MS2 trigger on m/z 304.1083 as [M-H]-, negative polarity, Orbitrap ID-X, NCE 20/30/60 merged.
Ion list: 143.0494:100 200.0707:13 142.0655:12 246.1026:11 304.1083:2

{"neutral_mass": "305.1164", "formula": "C18H15N3O2", "smiles": "n1cccc(C=NNC(=O)COc2cccc3ccccc23)c1"}
